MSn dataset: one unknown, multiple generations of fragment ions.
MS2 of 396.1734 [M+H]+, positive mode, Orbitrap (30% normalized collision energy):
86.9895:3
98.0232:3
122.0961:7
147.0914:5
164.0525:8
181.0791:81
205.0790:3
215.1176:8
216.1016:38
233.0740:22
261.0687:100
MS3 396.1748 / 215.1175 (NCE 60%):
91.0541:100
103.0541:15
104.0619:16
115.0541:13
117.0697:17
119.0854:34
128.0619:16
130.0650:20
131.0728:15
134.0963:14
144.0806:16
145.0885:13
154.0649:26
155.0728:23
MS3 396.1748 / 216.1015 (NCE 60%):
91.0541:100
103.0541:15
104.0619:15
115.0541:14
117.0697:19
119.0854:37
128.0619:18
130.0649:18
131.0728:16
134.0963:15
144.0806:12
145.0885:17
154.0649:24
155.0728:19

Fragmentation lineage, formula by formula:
C22H26N3O2S+, minus C9H11NOS gives C13H15N2O+
C22H26N3O2S+, minus C9H12N2S gives C13H14NO2+
Q: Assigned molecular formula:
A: C22H25N3O2S
Q: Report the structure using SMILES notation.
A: Cc1cc(C)c(NC(=O)CC2SC(Nc3ccc(C)c(C)c3)=NC2=O)c(C)c1
